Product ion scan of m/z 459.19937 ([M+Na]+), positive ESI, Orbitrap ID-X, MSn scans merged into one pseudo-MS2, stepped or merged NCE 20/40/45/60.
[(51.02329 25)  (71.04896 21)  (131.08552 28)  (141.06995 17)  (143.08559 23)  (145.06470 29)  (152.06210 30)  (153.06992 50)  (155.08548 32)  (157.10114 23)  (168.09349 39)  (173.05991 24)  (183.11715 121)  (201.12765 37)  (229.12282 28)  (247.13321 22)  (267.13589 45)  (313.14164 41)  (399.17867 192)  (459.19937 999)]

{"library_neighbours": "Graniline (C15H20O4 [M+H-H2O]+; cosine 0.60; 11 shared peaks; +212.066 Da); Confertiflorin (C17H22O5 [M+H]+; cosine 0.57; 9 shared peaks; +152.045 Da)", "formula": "C23H32O8", "fragments": "399.17867 C21H28NaO6+, 313.14164 C17H22NaO4+, 267.13589 C16H20NaO2+", "neutral_losses": "C2H4O2 (acetic acid) to 399.17867", "class": "Prenol lipids / Terpene lactones", "np_class": "Terpenoids; Sesquiterpenoids; Germacrane sesquiterpenoids", "groups": "ester; lactone", "smiles": "C=C1C(=O)OC2CC(COC(=O)C(C)C)=C(C(C)CCCOC(C)=O)C(OC(C)=O)C12", "reported_from": "Eriophyllum lanatum"}
